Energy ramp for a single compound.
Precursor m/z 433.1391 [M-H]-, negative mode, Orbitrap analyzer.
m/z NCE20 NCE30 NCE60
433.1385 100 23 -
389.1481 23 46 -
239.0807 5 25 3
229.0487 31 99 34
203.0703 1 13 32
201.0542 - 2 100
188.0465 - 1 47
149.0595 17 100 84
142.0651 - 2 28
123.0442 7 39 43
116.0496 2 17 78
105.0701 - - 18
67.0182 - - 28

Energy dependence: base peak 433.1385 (C24H21N2O6-) at low CE -> 201.0542 (C12H9O3-) at high CE.
{"fragments": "389.1481 C23H21N2O4-, 229.0487 C13H9O4-, 203.0703 C12H11O3-, 201.0542 C12H9O3-, 188.0465 C11H8O3-, 149.0595 C9H9O2-, 142.0651 C10H8N-, 116.0496 C8H6N-", "formula": "C24H22N2O6", "class": "Organic acids and derivatives / Carboxylic acids and derivatives", "smiles": "Cc1cc(O)c2c(C)c(CC(=O)NC(Cc3c[nH]c4ccccc34)C(=O)O)c(=O)oc2c1"}
